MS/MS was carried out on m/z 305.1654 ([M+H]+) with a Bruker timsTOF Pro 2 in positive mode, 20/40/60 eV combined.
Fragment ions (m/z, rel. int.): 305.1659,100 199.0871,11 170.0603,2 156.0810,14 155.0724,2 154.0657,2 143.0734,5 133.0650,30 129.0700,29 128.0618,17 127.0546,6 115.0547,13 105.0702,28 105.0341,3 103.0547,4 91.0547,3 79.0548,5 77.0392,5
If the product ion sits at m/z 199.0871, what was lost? C8H10. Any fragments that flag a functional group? 77.0392 = phenyl. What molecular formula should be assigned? C20H20N2O. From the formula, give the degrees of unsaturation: 12. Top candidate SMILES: Cc1cccc(C(=O)N2CC(C#N)C(c3ccccc3)C2)c1C.
